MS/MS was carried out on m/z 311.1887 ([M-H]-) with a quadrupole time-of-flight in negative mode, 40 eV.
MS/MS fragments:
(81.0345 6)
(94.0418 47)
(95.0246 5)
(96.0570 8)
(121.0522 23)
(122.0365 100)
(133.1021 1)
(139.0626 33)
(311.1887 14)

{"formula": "C18H24N4O", "name": "N-[(1R)-7-(propan-2-yl)-1,2,3,4-tetrahydronaphthalen-1-yl]-3-(4H-1,2,4-triazol-3-yl)propanamide", "smiles": "C(CC(=O)NC1CCCc2ccc(C(C)C)cc21)c1nnc[nH]1"}
